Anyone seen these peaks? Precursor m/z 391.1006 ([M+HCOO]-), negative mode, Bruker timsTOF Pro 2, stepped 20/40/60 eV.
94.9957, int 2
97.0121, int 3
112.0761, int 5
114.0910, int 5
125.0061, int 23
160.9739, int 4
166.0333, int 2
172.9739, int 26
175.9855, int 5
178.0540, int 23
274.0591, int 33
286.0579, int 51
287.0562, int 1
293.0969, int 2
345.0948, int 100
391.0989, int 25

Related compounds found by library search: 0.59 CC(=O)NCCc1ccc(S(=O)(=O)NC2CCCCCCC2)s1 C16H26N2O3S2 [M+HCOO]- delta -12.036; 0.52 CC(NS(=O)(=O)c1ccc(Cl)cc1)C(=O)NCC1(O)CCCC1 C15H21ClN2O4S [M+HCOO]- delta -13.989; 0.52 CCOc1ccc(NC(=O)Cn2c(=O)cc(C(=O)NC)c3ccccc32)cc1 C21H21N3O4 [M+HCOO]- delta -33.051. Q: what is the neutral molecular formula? C14H22N2O4S2. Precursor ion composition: C15H23N2O6S2-. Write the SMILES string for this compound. O=S(=O)(c1ccc(CCNC(C)=O)s1)N1CC(C)C(CO)C1.
